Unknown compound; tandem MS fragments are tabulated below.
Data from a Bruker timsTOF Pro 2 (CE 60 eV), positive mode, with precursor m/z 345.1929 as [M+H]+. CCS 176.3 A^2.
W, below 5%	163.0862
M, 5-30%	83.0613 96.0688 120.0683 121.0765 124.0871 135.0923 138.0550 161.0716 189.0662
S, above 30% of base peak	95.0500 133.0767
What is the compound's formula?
C18H24N4O3
Give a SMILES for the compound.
Cc1occc1CN(C)C(=O)C1CCC(=O)N(C)C1c1nccn1C
